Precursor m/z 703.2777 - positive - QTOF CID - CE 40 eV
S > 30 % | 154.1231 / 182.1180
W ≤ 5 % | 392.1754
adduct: [2M+H]+
formula: C17H22ClN3O3
fragments: 182.1180 C10H16NO2+, 154.1231 C9H16NO+
name: N-(4-carbamoyl-3-chlorophenyl)-1-(2,2-dimethylpropanoyl)pyrrolidine-2-carboxamide
smiles: CC(C)(C)C(=O)N1CCCC1C(=O)Nc1ccc(C(N)=O)c(Cl)c1
